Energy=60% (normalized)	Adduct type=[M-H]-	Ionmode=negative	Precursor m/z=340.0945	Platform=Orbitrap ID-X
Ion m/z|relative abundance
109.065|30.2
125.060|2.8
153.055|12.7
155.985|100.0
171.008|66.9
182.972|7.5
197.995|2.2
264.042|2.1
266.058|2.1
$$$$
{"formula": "C16H20ClNO5", "fragments": "153.055 C8H9O3-, 109.065 C7H9O-", "smiles": "COc1cc(NC(=O)C2CCCCC2C(=O)O)c(OC)cc1Cl"}
